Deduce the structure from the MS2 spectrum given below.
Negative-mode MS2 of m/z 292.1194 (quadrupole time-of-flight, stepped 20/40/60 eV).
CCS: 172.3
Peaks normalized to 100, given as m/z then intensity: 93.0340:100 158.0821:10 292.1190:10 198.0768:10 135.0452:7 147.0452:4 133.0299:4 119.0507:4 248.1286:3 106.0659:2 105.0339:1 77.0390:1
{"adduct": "[M-H]-", "formula": "C15H19NO5", "groups": "carboxylic acid; amide; benzene ring", "smiles": "O=C(O)CN(C(=O)COc1ccccc1)C1CCOCC1"}
